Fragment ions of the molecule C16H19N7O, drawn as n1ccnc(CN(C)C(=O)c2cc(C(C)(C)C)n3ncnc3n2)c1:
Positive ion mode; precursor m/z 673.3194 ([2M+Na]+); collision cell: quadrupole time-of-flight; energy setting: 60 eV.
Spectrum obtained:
No.|m/z (Th)|intensity|assignment
1|175.0511|13|
2|348.1554|100|C16H19N7NaO+
Ion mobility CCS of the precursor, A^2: 255.1
